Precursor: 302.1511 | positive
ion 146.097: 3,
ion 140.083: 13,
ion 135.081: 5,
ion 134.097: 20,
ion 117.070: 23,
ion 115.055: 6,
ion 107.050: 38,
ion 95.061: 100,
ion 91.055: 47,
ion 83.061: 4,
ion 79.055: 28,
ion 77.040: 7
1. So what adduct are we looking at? [M+H]+
2. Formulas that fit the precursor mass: C13H20FN3O4 (+0.1 ppm), C13H26ClF2NS (-1.4 ppm), C16H19N3O3 (+3.9 ppm), C11H20ClN7O (+6.8 ppm), C11H17F2N7O (-8.1 ppm); 30 CHNOPSFCl formulas within 10 ppm
3. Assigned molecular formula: C16H19N3O3
4. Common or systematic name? 2-[2-(4-methyl-1H-pyrazol-1-yl)acetamido]-2-phenylbutanoic acid
5. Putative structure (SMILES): CCC(NC(=O)Cn1cc(C)cn1)(C(=O)O)c1ccccc1
6. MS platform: Bruker timsTOF Pro 2
7. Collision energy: 40 eV
